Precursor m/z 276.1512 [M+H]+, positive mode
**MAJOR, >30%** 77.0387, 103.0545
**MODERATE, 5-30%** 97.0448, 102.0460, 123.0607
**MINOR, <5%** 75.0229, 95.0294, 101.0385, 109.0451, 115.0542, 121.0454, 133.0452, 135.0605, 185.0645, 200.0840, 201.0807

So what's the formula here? C15H18FN3O. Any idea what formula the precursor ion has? C15H19FN3O+. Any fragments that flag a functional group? 109.0451 = fluorobenzyl; 77.0387 = phenyl. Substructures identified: tertiary amine, benzene ring, aryl fluoride. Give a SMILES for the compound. Cc1nnc(CN(CCc2cccc(F)c2)C2CC2)o1. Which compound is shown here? N-[2-(3-fluorophenyl)ethyl]-N-[(5-methyl-1,3,4-oxadiazol-2-yl)methyl]cyclopropanamine. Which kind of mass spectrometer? Bruker timsTOF Pro 2. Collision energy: 60 eV. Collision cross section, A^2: 162.2.
